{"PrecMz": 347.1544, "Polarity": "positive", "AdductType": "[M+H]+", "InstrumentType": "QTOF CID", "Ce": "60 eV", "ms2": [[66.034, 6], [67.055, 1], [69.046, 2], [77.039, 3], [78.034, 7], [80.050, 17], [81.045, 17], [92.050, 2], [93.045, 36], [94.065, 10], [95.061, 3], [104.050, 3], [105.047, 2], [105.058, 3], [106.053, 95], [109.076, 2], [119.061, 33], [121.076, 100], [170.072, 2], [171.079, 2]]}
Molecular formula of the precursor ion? C17H23N4O2S+
Lost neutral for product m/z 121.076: C10H14N2O2S
Elemental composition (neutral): C17H22N4O2S
Number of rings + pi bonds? 9
What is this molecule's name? N-[(1-cyclopropyl-1H-imidazol-2-yl)methyl]-3-(pyrrolidine-1-sulfonyl)aniline
Which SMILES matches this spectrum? O=S(=O)(c1cccc(NCc2nccn2C2CC2)c1)N1CCCC1
